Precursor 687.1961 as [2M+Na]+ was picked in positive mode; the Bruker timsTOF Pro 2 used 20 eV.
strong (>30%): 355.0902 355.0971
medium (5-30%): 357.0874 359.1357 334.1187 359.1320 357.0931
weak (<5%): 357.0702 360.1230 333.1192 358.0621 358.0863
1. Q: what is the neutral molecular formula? C16H17ClN4O2
